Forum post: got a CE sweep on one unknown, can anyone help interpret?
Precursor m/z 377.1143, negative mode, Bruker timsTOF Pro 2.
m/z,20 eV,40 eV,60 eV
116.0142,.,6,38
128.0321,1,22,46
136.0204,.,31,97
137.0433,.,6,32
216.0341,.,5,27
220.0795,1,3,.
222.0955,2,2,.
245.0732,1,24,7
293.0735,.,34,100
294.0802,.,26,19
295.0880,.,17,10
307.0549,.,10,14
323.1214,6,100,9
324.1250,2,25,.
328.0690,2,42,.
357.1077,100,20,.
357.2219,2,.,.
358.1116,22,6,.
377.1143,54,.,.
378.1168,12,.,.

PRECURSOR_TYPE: [M-H]-. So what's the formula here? C19H20F2N2O2S. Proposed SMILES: CCN(CC(=O)Nc1c(F)cccc1F)C(=O)c1csc2c1CCCC2.
